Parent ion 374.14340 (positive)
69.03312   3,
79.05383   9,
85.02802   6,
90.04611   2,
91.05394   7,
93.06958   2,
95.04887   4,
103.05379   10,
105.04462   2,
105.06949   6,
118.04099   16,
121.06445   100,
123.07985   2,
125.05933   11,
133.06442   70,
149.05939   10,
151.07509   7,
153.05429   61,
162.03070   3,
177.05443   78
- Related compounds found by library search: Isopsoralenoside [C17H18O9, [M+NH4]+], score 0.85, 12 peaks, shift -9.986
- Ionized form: [M+NH4]+
- Possible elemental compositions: C17H21FO5S (+0.6 ppm), C13H26ClN2O3PS (+1.5 ppm), C10H18F6N4OS (-2.7 ppm), C16H20O9 (-3.3 ppm), C18H23ClFO2P (-3.5 ppm); 54 CHNOPSFCl formulas within 5 ppm
- What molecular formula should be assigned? C16H20O9
- Elemental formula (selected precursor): C16H24NO9+
- Annotate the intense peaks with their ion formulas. 177.05443 C10H9O3+, 153.05429 C8H9O3+, 133.06442 C9H9O+, 121.06445 C8H9O+, 118.04099 C8H6O+
- Key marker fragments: 91.05394 = benzyl/tropylium
- Which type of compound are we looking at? Organic oxygen compounds > Organooxygen compounds > Carbohydrates and carbohydrate conjugates
- Resolved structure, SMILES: COc1ccc(C=CC(=O)O)c(OC2OC(CO)C(O)C(O)C2O)c1
- Typical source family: Asteraceae
- Which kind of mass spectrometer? Orbitrap ID-X
- Energy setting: NCE 60
